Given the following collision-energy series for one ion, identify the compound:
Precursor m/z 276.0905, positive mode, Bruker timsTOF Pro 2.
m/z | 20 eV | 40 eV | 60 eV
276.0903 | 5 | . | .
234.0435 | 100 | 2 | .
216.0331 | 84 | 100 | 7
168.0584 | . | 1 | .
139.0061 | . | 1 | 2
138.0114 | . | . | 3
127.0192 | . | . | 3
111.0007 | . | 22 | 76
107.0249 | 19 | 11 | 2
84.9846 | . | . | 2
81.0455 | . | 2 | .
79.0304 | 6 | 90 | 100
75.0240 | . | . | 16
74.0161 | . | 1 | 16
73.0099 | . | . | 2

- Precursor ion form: [M+H]+
- What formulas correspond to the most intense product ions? 234.0435 C11H9ClN3O+; 216.0331 C11H7ClN3+; 111.0007 C6H4Cl+; 75.0240 C6H3+; 74.0161 C6H2+
- Which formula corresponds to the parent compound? C14H14ClN3O
- SMILES: CC(C)N(C(=O)c1cnccn1)c1ccc(Cl)cc1
- Common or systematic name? N-(4-chlorophenyl)-N-(propan-2-yl)pyrazine-2-carboxamide
